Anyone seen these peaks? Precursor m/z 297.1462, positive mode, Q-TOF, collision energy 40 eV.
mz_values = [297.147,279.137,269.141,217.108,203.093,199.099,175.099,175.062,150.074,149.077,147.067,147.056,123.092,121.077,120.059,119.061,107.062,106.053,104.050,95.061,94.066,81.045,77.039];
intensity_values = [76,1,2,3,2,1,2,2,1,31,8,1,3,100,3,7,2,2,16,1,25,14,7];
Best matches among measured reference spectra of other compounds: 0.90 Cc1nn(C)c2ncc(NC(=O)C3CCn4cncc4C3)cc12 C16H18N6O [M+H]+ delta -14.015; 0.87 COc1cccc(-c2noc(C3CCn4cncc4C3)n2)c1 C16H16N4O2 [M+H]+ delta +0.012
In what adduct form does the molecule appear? [M+H]+
What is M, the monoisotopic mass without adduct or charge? 296.1386
Formulas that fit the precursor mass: C12H25O6P (+0.2 ppm), C15H16N6O (+1.2 ppm), C14H29ClS2 (-3.4 ppm), C14H26ClFOS (+4.2 ppm); 29 CHNOPSFCl formulas within 10 ppm
Predicted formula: C15H16N6O
Write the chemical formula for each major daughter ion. 121.077 C7H9N2+, 104.050 C7H6N+, 94.066 C6H8N+
Sum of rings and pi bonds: 11
Putative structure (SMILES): Cc1[nH]nc2ncc(NC(=O)C3CCn4cncc4C3)cc12
State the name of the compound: N-{3-methyl-1H-pyrazolo[3,4-b]pyridin-5-yl}-5H,6H,7H,8H-imidazo[1,5-a]pyridine-7-carboxamide
